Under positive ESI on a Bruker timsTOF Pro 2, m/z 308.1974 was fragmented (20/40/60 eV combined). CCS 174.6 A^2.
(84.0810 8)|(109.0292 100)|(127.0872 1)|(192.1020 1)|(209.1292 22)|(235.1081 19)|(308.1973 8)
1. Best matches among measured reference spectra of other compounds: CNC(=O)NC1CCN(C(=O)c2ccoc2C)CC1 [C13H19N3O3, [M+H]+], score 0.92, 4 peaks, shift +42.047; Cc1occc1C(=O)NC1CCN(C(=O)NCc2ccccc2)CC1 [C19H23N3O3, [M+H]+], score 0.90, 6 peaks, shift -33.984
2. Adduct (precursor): [M+H]+
3. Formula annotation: C16H25N3O3
4. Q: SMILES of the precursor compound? Cc1occc1C(=O)NC1CCN(C(=O)NCC(C)C)CC1
